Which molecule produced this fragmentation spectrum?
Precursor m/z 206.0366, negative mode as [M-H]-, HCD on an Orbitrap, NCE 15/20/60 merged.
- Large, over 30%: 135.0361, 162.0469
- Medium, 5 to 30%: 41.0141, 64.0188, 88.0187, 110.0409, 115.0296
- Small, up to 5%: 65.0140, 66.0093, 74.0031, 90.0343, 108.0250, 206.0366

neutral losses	CO2 (carbon dioxide) to 162.0469
formula	C9H6FN3O2
smiles	O=C(O)c1cnn(-c2ccc(F)cc2)n1
